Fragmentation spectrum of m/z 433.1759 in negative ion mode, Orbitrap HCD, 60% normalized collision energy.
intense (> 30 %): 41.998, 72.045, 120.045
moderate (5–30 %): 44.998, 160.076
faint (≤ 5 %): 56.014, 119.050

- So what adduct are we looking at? [M+HCOO]-
- Empirical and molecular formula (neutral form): C24H24N2O3
- Identify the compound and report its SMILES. CN(Cc1ccc(O)cc1)C(=O)CC(NC(=O)c1ccccc1)c1ccccc1
- Proper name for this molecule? N-[(4-hydroxyphenyl)methyl]-N-methyl-3-phenyl-3-(phenylformamido)propanamide
